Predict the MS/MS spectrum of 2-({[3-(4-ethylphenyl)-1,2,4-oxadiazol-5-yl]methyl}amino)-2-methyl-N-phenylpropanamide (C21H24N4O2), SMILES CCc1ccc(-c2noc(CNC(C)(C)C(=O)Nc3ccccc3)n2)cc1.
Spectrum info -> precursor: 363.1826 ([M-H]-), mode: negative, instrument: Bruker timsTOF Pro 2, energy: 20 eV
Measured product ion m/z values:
[[92.051, 999]; [113.072, 45]; [139.052, 39]; [162.093, 506]; [189.103, 82]; [363.184, 115]]
